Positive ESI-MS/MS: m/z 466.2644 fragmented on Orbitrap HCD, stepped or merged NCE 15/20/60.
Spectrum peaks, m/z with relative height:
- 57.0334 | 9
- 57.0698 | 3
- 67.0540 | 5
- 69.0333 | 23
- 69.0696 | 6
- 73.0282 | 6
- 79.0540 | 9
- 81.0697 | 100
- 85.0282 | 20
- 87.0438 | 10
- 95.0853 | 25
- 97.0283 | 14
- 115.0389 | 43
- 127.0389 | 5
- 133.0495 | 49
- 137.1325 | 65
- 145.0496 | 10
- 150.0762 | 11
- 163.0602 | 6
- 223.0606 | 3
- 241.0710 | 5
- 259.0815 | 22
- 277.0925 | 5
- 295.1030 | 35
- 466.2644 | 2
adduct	[M+NH4]+
neutral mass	448.2308
precursor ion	C21H40NO10+
fragments	295.1030 C11H19O9+, 259.0815 C11H15O7+, 137.1325 C10H17+, 133.0495 C5H9O4+, 115.0389 C5H7O3+, 95.0853 C7H11+, 81.0697 C6H9+, 69.0333 C4H5O+
formula	C21H36O10
rdbe	4
class	Prenol lipids / Terpene glycosides
np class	Terpenoids; Monoterpenoids; Acyclic monoterpenoids
groups	alcohol, glycoside, prenyl
smiles	C(C)(C)=CCCC(C)=CCOC1OC(COC2OCC(O)(CO)C2O)C(O)C(O)C1O
reported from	Hypoxis obtusa, Hypoxis acuminata
